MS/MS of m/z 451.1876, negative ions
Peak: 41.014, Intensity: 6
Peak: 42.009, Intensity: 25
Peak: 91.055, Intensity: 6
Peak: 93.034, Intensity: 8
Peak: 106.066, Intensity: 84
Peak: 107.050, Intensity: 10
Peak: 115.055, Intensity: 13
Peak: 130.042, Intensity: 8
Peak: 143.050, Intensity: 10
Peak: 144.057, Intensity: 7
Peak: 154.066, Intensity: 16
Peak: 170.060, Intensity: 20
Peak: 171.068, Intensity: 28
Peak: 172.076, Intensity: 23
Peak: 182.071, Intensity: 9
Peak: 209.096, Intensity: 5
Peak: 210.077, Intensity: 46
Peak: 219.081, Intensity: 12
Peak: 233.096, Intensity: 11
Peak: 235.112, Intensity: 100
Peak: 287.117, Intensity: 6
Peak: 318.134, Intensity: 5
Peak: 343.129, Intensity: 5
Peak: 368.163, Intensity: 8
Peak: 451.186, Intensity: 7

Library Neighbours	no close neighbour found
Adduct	[M-H]-
Candidate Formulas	C13H26ClF5N10 (-0.4 ppm), C26H32N2OS2 (-1.6 ppm), C22H29FN2O7 (-2.2 ppm), C26H24N6O2 (-2.6 ppm), C20H28F4N2O5 (+3.2 ppm); 102 CHNOPSFCl formulas within 5 ppm
Formula	C26H24N6O2
Fragments	235.112 C17H15O-, 233.096 C17H13O-, 210.077 C11H8N5-, 172.076 C11H10NO-, 170.060 C11H8NO-, 154.066 C11H8N-, 107.050 C7H7O-, 106.066 C7H8N-
Smiles	CC1=C(C(=O)Nc2ccccc2C)C(c2ccccc2OCc2ccccc2)n2nnnc2N1
Instrument	Orbitrap ID-X, MSn scans merged into one pseudo-MS2
Collision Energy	merged NCE 20/30/40/60
